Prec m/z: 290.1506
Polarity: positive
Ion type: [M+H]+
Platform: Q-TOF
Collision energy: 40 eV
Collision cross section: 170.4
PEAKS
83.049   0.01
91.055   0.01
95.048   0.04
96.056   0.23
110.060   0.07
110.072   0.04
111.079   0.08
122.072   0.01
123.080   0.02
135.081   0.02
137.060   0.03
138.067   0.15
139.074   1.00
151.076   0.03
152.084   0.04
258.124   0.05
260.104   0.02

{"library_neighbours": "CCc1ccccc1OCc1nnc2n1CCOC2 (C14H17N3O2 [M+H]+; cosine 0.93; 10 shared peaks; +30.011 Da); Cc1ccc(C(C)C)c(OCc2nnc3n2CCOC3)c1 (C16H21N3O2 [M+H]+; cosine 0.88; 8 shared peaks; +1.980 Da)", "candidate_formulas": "C7H21ClFN7O2 (+1.4 ppm), C15H19N3O3 (+2.4 ppm), C13H24NO4P (-3.4 ppm), C12H23ClF3NO (+4.5 ppm), C10H20ClN7O (+5.3 ppm); 19 CHNOPSFCl formulas within 10 ppm", "formula": "C15H19N3O3", "precursor_ion": "C15H20N3O3+", "groups": "methoxy; benzene ring", "smiles": "COc1cc(C)c(OCc2nnc3n2CCOC3)c(C)c1"}
